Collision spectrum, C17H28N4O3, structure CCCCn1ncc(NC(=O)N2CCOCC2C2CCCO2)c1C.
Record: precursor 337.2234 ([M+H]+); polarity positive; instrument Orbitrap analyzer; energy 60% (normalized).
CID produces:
m/e,I(rel),assignment
41.0385,0.04,C3H5+
44.0493,0.03,C2H6N+
55.0289,0.02,C2H3N2+
57.0697,0.26,C4H9+
69.0696,0.03,C5H9+
71.0489,0.04,C4H7O+
81.0444,0.08,C4H5N2+
82.0523,0.02,C4H6N2+
86.0597,0.04,C4H8NO+
94.0648,0.02,C6H8N+
96.0805,0.02,C6H10N+
97.0646,0.06,C6H9O+
114.0911,0.07,C6H12NO+
124.0503,1.00,C5H6N3O+
158.1175,0.03,C8H16NO2+
180.1133,0.31,C9H14N3O+
